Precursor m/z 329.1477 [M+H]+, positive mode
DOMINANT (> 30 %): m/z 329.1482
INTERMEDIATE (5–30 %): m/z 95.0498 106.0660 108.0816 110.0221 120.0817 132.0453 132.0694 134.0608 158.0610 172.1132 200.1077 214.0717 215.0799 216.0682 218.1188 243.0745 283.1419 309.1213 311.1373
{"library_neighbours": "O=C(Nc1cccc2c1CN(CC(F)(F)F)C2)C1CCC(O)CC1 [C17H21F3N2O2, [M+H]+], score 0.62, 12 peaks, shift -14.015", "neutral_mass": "328.1399", "formula": "C16H19F3N2O2", "precursor_ion": "C16H20F3N2O2+", "fragments": "311.1373 C16H18F3N2O+; 283.1419 C15H18F3N2+; 243.0745 C11H10F3N2O+; 218.1188 C13H16NO2+; 215.0799 C10H10F3N2+; 214.0717 C10H9F3N2+; 110.0221 C3H3F3N+", "rdbe": "7", "groups": "amide; alcohol; tertiary amine; benzene ring; trifluoromethyl", "smiles": "O=C(Nc1cccc2c1CN(CC(F)(F)F)C2)C1(O)CCCC1", "name": "1-hydroxy-N-[2-(2,2,2-trifluoroethyl)-2,3-dihydro-1H-isoindol-4-yl]cyclopentane-1-carboxamide", "instrument": "Bruker timsTOF Pro 2", "collision_energy": "stepped 20/40/60 eV", "ccs": "176.2"}
